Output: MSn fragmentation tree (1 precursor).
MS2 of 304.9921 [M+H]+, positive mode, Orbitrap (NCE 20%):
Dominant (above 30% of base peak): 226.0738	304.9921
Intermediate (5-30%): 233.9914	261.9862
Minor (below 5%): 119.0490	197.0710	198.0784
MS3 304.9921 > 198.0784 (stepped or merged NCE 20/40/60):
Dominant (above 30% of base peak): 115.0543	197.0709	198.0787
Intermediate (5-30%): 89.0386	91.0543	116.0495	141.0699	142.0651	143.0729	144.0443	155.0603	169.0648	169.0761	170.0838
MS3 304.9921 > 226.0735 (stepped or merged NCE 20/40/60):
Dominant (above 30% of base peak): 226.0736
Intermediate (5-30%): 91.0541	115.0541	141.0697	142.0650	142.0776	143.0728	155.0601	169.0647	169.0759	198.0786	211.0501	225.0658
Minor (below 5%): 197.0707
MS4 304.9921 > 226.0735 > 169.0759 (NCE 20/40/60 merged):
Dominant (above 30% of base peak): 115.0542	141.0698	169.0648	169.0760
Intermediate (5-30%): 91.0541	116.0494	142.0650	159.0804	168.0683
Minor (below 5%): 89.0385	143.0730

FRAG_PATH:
C13H10BrN2O2+ -(CBrO)-> C12H10N2O+
C13H10BrN2O2+ -(Br)-> C13H10N2O2+ -(C2HO2)-> C11H9N2+
FORMULA: C13H9BrN2O2
SMILES: o1c(-c2ccc(C)cc2)nnc1-c1ccc(Br)o1
NAME: 2-(5-Bromo-furan-2-yl)-5-p-tolyl-[1,3,4]oxadiazole
